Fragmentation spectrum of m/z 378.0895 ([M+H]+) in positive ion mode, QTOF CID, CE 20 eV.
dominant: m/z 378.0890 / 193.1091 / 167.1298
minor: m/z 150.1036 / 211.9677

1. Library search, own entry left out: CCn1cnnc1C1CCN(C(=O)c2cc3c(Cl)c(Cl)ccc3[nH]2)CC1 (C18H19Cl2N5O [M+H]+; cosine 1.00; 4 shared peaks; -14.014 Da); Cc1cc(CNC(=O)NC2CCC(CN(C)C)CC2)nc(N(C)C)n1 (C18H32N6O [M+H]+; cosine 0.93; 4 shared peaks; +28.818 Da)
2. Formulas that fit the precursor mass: C13H18ClFN5O3P (+0.6 ppm), C15H16ClN7OS (-0.9 ppm), C13H26ClFNO2PS2 (+1.9 ppm), C17H17Cl2N5O (+3.2 ppm), C11H20FNO10S (+8.0 ppm); 146 CHNOPSFCl formulas within 10 ppm
3. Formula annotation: C17H17Cl2N5O
4. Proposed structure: Cn1cnnc1C1CCN(C(=O)c2cc3c(Cl)c(Cl)ccc3[nH]2)CC1
